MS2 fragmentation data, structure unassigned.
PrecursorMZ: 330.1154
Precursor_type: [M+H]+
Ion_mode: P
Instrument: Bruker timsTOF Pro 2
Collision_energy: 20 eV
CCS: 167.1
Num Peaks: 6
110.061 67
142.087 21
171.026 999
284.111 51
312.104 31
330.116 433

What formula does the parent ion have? C15H18F2NO5+. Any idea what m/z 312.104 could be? C15H16F2NO4+. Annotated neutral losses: H2O (water) to 312.104, CH2O2 (formic acid (or H2O + CO)) to 284.111. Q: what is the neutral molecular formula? C15H17F2NO5. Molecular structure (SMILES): COCC1(C(=O)O)CCN(C(=O)c2c(F)ccc(F)c2OC)C1.
